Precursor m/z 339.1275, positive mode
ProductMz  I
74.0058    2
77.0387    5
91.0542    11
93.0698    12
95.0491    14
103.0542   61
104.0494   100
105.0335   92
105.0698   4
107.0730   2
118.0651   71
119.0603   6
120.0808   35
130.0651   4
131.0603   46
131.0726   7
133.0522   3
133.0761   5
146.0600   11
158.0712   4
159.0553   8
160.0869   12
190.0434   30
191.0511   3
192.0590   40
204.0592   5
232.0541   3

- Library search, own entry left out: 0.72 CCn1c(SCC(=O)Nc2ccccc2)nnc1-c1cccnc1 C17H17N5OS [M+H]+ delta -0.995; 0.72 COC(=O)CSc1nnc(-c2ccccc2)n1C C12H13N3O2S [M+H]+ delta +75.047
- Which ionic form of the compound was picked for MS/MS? [M+H]+
- Which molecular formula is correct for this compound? C18H18N4OS
- What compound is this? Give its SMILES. c1ccccc1-c1nnc(SCC(=O)Nc2ccc(C)cc2)n1C
- Instrument: Orbitrap ID-X
- Which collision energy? NCE 60%
